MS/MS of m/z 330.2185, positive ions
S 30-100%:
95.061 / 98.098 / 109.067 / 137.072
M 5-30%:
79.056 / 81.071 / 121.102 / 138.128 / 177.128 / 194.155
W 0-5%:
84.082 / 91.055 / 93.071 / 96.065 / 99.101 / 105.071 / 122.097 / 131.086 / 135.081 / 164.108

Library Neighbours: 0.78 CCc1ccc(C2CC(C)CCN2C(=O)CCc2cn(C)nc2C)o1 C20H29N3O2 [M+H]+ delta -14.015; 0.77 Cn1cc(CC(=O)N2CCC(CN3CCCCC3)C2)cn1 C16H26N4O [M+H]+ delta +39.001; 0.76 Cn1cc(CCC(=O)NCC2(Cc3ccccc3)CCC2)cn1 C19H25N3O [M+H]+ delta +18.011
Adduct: [M+H]+
Formula: C19H27N3O2
Fragments: 177.128 C12H17O+, 137.072 C7H9N2O+, 109.067 C7H9O+, 98.098 C6H12N+, 95.061 C5H7N2+
Smiles: CCc1ccc(C2CCCCCN2C(=O)CCc2cnn(C)c2)o1
Instrument: Bruker timsTOF Pro 2
Collision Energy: 40 eV
Ccs: 182.6
